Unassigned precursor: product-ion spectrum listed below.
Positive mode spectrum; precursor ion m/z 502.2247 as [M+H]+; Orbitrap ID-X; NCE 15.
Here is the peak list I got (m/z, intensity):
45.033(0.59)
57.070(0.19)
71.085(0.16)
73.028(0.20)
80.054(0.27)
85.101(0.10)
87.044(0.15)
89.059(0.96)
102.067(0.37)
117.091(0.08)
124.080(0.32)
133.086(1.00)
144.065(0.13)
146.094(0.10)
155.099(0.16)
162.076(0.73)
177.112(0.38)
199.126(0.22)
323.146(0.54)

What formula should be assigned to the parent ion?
C18H36N3O13+
Propose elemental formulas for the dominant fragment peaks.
323.146 C12H23N2O8+, 162.076 C6H12NO4+, 133.086 C6H13O3+, 89.059 C4H9O2+, 45.033 C2H5O+
Loss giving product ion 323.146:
C6H13NO5
Which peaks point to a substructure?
57.070 = butyl cation
What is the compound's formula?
C18H35N3O13
Molecule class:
Carbohydrates and carbohydrate conjugates
Canonical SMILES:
NC1C(OC2C(CO)OC(OC3C(CO)OC(O)C(N)C3O)C(N)C2O)OC(CO)C(O)C1O
What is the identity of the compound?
D-Glucosaminide
Source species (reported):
Mycosphaerella pinodes
